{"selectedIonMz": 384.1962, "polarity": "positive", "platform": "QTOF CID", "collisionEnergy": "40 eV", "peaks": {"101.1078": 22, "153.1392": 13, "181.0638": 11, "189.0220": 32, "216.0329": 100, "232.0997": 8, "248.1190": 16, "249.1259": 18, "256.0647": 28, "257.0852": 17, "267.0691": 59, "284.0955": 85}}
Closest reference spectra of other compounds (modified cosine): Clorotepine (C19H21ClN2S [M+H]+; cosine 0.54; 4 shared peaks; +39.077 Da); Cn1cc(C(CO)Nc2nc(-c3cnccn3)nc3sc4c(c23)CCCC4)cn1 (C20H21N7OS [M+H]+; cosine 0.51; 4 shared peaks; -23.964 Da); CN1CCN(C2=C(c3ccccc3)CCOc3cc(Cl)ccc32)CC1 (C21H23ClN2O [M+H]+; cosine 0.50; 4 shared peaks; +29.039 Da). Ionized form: [M+H]+. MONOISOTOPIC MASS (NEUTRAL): 383.1877. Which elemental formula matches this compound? C21H26ClN5. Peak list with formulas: 284.0955 C16H15ClN3+, 267.0691 C16H12ClN2+, 257.0852 C15H14ClN2+, 256.0647 C14H11ClN3+, 249.1259 C16H15N3+, 216.0329 C11H7ClN3+, 189.0220 C10H6ClN2+, 101.1078 C5H13N2+. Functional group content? tertiary amine; nitrile; benzene ring; pyridine; piperidine; piperazine; aryl chloride. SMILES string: CC1CN(c2c(C#N)cnc3c(Cl)cccc23)CCC1N1CCN(C)CC1.
